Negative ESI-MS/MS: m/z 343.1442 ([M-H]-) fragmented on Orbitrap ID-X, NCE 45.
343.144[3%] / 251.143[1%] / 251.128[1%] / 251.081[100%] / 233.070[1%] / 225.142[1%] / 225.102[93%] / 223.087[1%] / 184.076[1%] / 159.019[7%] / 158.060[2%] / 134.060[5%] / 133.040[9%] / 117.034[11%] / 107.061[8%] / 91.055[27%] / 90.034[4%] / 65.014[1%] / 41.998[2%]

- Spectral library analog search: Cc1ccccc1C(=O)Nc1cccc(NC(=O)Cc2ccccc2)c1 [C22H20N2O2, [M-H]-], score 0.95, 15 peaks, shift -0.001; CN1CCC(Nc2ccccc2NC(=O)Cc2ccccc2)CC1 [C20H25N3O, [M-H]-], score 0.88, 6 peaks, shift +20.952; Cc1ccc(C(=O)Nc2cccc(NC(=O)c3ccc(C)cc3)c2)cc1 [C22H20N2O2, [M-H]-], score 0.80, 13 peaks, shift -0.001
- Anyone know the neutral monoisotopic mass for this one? 344.1525
- Candidate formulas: C14H24N4O4S (-1.0 ppm), C22H20N2O2 (-2.9 ppm), C15H25F4O2P (-3.9 ppm), C15H25N2O5P (+4.0 ppm), C16H25ClF4O (-4.4 ppm); 31 CHNOPSFCl formulas within 5 ppm
- Deduce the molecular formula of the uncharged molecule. C22H20N2O2
- Which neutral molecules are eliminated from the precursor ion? C7H8 (toluene) to 251.081
- Structure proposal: c1cc(NC(=O)c2cccc(NC(=O)Cc3ccccc3)c2)ccc1C
